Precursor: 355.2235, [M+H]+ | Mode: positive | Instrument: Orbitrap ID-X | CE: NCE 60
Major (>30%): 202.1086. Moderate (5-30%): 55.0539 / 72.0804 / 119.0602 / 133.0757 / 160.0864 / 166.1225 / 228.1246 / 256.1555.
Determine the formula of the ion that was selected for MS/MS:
C19H27N6O+
Neutral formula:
C19H26N6O
Structure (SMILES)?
Cc1cc(C)n(-c2cncc(N3CCC(C(=O)N4CCCC4)CC3)n2)n1
